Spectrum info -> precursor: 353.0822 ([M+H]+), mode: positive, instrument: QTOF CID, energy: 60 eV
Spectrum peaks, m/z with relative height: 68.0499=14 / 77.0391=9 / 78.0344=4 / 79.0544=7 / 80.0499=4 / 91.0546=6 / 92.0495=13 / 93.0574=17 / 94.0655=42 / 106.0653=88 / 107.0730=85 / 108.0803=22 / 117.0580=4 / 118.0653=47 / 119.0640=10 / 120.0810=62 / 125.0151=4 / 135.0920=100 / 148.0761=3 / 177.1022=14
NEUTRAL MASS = 352.0745
PRECURSOR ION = C17H19Cl2N2O2+
FRAGMENTS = 135.0920 C8H11N2+; 107.0730 C7H9N+; 106.0653 C7H8N+
DIAGNOSTIC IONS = 77.0391 = phenyl
FORMULA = C17H18Cl2N2O2
RDBE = 9
GROUPS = amide, benzene ring, pyridine, aryl chloride
SMILES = Cc1ccncc1CN(C)C(=O)C(C)Oc1cccc(Cl)c1Cl
